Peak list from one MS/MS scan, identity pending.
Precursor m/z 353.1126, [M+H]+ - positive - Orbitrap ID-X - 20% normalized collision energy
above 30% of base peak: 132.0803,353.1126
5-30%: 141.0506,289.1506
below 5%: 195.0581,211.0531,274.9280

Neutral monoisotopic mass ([M+H]+): 353.1126 - 1.0073 = 352.1053 Da
At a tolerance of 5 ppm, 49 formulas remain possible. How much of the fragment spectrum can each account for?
C11H20N4O7S +0.2 ppm, 98%
C17H18F2N2O2S -1.1 ppm, 98%
C14H16F4N2O4 +2.0 ppm, 94%
C13H25N2O3PS2 +2.6 ppm, 98%
The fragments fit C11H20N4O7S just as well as C17H18F2N2O2S, but the true formula is C17H18F2N2O2S (-1.1 ppm, RDBE 9).
Fragment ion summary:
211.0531 C9H11N2O2S+, loss of C8H8F2
195.0581 C9H11N2OS+, loss of C8H8F2O
141.0506 C8H7F2+, loss of C9H12N2O2S
132.0803 C9H10N+, loss of C8H9F2NO2S
It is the C17H18F2N2O2S compound drawn as O=S(=O)(Cc1ccc(C(F)F)cc1)NCC1(c2ccccn2)CC1.
